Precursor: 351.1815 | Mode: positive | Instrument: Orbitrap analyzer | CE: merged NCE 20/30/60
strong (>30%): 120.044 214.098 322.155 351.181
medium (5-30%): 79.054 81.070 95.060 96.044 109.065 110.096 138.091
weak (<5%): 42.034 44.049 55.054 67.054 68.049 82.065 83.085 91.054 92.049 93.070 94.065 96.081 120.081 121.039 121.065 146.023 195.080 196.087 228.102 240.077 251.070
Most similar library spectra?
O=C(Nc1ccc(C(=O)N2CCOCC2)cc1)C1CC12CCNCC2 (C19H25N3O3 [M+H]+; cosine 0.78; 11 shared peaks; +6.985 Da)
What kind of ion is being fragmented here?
[M+H]+
Candidate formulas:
C20H22N4O2 (-0.1 ppm), C16H27FO7 (+0.4 ppm), C12H26N6O4S (+1.7 ppm), C15H25F3N4S (-2.8 ppm), C9H25ClF2N8O2 (-4.2 ppm); 24 CHNOPSFCl formulas within 5 ppm
Candidate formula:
C20H22N4O2
Write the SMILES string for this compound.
O=C(Nc1cccnc1)c1ccc(NC(=O)C2CC23CCNCC3)cc1
